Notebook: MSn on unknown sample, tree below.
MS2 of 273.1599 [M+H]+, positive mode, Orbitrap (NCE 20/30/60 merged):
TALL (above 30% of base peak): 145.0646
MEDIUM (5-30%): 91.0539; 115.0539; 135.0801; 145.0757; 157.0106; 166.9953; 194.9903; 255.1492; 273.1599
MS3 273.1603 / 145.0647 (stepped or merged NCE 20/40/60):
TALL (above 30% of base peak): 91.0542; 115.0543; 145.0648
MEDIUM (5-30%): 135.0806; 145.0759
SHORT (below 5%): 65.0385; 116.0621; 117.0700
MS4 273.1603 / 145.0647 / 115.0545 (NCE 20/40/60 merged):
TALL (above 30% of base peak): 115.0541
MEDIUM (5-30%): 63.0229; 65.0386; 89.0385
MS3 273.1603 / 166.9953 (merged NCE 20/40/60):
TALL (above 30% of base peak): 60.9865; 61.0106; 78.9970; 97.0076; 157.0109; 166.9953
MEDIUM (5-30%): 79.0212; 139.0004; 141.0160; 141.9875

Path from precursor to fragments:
C16H21N2O2+, minus C6H12N2O gives C10H9O+, minus CH2O gives C9H7+
FORMULA	C16H20N2O2
SMILES	O=C(NC1CCCCNC1=O)c1ccc2c(c1)CCC2
